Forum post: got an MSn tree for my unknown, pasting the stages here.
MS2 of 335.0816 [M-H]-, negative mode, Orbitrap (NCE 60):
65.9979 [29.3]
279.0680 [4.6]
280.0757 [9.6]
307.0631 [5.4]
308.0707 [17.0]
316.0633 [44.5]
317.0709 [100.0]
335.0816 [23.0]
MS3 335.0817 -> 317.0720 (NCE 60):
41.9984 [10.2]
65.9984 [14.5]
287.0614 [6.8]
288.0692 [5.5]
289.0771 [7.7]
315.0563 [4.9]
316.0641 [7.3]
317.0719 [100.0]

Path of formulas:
C22H11N2O2- -(H2O)-> C22H9N2O-
Give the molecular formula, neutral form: C22H12N2O2
Any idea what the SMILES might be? N#Cc1cc2ccccc2c(-c2c(O)c(C#N)cc3ccccc23)c1O
